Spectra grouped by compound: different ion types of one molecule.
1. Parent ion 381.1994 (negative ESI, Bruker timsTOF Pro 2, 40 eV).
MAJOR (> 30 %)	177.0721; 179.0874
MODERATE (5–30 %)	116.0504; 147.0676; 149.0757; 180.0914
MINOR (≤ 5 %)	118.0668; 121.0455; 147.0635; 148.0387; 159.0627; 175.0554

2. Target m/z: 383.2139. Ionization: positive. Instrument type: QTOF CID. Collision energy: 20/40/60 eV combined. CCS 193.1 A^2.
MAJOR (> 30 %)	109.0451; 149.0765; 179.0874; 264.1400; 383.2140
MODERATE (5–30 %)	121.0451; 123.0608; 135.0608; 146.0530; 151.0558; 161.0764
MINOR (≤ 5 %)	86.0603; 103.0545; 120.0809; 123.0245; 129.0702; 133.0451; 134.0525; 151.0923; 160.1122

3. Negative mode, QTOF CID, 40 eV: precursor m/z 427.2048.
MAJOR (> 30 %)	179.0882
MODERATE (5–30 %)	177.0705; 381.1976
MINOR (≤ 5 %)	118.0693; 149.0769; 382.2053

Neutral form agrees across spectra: 382.2067 from 381.1994 as [M-H]-; 382.2066 from 383.2139 as [M+H]+; 382.2066 from 427.2048 as [M+HCOO]-.
1. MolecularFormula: C23H27FN2O2
2. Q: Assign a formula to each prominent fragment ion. from the [M+H]+ precursor, 264.1400 C15H19FNO2+; 179.0874 C11H12FO+; 149.0765 C10H10F+; 121.0451 C8H6F+; 109.0451 C7H6F+
3. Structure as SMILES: CC(CNC(=O)C1(c2ccc(F)cc2)CCOCC1)N1CCc2ccccc21
